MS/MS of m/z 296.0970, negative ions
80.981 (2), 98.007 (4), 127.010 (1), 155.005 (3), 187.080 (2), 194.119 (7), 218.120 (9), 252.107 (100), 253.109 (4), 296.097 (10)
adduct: [M-H]-
neutral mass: 297.1035
candidate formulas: C14H19NO4S (+2.7 ppm), C6H15F4N5O4 (-5.9 ppm), C12H22ClFNO2P (-6.0 ppm); 29 CHNOPSFCl formulas within 10 ppm
formula: C14H19NO4S
precursor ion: C14H18NO4S-
fragments: 252.107 C13H18NO2S-, 155.005 C6H5NO2S-, 98.007 C4H4NS-
neutral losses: CO2 (carbon dioxide) to 252.107
rdbe: 6
smiles: CC1CCCCC1OCC(=O)Nc1cc(C(=O)O)cs1
instrument: Bruker timsTOF Pro 2
collision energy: 20/40/60 eV combined
